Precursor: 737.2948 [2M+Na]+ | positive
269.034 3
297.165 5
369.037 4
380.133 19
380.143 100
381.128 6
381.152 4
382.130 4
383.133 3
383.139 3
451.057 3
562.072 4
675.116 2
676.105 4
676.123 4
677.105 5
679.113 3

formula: C19H23N3O2S
instrument: Bruker timsTOF Pro 2
collision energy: 20/40/60 eV combined
